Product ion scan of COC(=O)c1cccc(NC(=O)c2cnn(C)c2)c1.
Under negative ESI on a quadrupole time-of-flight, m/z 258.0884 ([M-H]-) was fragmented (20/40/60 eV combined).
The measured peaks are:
65.0143 4
81.0456 76
91.0428 83
135.0327 35
150.0561 60
258.0882 100
